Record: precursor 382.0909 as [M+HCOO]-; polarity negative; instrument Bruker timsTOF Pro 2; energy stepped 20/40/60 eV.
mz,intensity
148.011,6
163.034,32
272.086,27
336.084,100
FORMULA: C15H19N3O2S2
SMILES: Cn1cc(C(=O)NCC2(S(C)=O)CCC2)c(-c2cccs2)n1
